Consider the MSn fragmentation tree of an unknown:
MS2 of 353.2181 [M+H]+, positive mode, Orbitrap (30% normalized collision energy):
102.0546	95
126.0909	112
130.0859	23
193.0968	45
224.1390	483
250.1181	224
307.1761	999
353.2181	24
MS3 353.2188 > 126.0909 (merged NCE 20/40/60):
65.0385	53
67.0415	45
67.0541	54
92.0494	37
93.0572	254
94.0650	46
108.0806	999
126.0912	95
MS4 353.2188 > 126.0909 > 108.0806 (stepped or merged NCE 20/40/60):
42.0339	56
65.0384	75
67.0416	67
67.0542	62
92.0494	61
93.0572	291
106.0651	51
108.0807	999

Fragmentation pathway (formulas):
C17H29N4O4+ -(C10H17N3O3)-> C7H12NO+ -(H2O)-> C7H10N+
{"formula": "C17H28N4O4", "smiles": "CCOCCCNC(=O)N1CC(c2nc(C)no2)C2(CCOCC2)C1"}
